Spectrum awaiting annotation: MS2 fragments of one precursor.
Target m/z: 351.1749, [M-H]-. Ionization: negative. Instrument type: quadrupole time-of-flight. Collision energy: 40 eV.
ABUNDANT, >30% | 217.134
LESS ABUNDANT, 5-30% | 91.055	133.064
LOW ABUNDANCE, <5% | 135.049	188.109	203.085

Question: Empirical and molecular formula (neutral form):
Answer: C18H28N2O3S
Question: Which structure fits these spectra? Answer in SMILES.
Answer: Cc1ccccc1C(=O)NC1CCN(S(=O)(=O)CC(C)(C)C)CC1
